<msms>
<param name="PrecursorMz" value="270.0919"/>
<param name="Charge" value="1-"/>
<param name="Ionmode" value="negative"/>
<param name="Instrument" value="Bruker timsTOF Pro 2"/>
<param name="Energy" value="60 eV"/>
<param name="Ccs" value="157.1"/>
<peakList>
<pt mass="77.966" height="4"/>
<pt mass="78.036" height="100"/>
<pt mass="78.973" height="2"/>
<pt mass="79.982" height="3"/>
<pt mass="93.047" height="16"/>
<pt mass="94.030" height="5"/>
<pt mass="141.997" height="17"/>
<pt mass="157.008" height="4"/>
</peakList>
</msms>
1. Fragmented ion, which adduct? [M-H]-
2. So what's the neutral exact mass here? 271.0991
3. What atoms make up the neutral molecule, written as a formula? C11H17N3O3S
4. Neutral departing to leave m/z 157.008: C6H11NO
5. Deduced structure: c1cncc(S(=O)(=O)NC(C(N)=O)C(C)CC)c1
